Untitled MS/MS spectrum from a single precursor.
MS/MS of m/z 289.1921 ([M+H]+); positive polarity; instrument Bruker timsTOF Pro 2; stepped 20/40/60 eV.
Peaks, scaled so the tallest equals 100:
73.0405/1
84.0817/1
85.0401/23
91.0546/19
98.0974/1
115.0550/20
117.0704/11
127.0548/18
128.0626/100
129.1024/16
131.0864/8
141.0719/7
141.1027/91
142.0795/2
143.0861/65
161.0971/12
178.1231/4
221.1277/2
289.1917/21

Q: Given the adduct [M+H]+, what is the neutral mass? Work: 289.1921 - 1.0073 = 288.1848 Da.
For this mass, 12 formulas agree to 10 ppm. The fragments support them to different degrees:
C14H25FN2O3 -0.3 ppm, 35%
C10H24N8S +1.2 ppm, 33%
C17H24N2O2 +3.6 ppm, 98%
C12H22F2N6 -8.9 ppm, 58%
C10H21FN8O +9.0 ppm, 86%
Best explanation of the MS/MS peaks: C17H24N2O2 (+3.6 ppm, RDBE 7).
Fragment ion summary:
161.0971 C11H13O+, loss of C6H12N2O
143.0861 C11H11+, loss of C6H14N2O2
141.1027 C7H13N2O+, loss of C10H12O
129.1024 C6H13N2O+, loss of C11H12O
128.0626 C10H8+, loss of C7H17N2O2
127.0548 C10H7+, loss of C7H18N2O2
115.0550 C9H7+, loss of C8H18N2O2
91.0546 C7H7+, loss of C10H18N2O2; benzyl/tropylium
85.0401 C3H5N2O+, loss of C14H20O
Bond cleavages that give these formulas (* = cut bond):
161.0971 *CC1CCOC1c1ccccc1
141.1027 *CNC(=O)NCC1CC1C
129.1024 *NC(=O)NCC1CC1C
91.0546 *C(*)c1ccccc1
Compound: 3-[(2-methylcyclopropyl)methyl]-1-{[(2S,3R)-2-phenyloxolan-3-yl]methyl}urea. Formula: C17H24N2O2. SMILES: CC1CC1CNC(=O)NCC1CCOC1c1ccccc1.
